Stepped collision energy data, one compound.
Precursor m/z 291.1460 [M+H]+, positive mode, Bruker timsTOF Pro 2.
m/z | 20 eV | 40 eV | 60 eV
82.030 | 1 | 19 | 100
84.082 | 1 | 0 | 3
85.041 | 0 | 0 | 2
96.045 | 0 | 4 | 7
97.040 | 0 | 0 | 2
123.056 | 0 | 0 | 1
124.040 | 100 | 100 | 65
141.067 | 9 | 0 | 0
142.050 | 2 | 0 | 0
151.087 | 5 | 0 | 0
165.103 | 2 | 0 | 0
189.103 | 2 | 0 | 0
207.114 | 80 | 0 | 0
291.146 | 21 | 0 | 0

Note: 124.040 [C6H6NO2+] is the top peak at low CE, replaced by 82.030 [C4H4NO+] once the energy is high.
Can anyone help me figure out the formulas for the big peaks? 207.114 C11H15N2O2+; 124.040 C6H6NO2+; 82.030 C4H4NO+
Deduce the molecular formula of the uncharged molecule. C14H18N4O3
Structure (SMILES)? Cc1nc(C(=O)NC2CCCC2Oc2cn[nH]c2)c(C)o1
